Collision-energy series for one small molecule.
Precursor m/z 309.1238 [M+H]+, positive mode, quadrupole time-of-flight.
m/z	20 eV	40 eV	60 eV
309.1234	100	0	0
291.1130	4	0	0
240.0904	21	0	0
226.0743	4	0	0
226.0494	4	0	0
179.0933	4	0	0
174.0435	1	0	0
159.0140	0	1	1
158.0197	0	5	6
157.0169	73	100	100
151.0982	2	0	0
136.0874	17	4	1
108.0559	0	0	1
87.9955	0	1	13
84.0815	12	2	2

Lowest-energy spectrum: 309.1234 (C13H18ClN6O+) on top. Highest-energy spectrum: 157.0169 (C6H6ClN2O+) on top.
{"fragments": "240.0904 C11H15ClN3O+, 157.0169 C6H6ClN2O+, 136.0874 C7H10N3+, 84.0815 C5H10N+", "formula": "C13H17ClN6O", "smiles": "Cc1c(Cl)c(C(=O)N2CCCCC2c2nc[nH]n2)nn1C"}
